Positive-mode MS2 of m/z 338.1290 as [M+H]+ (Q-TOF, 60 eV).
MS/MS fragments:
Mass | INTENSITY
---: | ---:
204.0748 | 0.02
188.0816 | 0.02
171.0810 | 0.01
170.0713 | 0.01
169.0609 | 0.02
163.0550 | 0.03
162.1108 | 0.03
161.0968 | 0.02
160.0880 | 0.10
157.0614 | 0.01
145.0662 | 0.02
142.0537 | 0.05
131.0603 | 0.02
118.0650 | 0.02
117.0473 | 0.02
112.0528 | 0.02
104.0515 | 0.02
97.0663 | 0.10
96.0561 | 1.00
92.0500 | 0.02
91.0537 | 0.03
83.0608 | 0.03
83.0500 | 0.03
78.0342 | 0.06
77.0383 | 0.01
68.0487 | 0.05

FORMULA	C14H19N5O3S
GROUPS	primary amine; sulfonamide; benzene ring; pyrrolidine
NAME	1-{4-[(1-methyl-1H-1,2,4-triazol-5-yl)methoxy]benzenesulfonyl}pyrrolidin-3-amine
SMILES	Cn1ncnc1COc1ccc(S(=O)(=O)N2CCC(N)C2)cc1
